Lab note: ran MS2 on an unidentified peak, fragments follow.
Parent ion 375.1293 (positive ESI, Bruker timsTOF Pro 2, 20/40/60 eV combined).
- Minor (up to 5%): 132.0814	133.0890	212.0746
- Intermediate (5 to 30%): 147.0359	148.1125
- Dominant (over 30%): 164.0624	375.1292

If [M+H]+ is correct, the neutral compound is 375.1293 - 1.0073 = 374.1220 Da.
Formula: C18H19FN4O2S, +2.0 ppm, RDBE 11 (one of 118 candidates at 10 ppm).
Annotated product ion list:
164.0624 C8H7FN3+, loss of C10H13NO2S
147.0359 C8H4FN2+, loss of C10H16N2O2S
Fragment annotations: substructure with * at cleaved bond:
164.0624 *Nc1ncnc2c(F)cccc12
147.0359 *c1ncnc2c(F)cccc12
The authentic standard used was 4-{1-[(8-fluoroquinazolin-4-yl)amino]ethyl}-N,N-dimethylbenzene-1-sulfonamide, C18H19FN4O2S, SMILES CC(Nc1ncnc2c(F)cccc12)c1ccc(S(=O)(=O)N(C)C)cc1.
Similar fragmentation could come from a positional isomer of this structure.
